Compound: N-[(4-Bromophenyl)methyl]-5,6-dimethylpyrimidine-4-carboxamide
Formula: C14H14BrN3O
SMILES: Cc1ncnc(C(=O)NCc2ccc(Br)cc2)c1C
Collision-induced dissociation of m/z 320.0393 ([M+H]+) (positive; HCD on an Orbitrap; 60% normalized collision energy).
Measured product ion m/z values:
m/z 168.965, 100; 90.046, 14; 109.076, 10; 89.038, 5; 131.060, 3; 82.065, 2
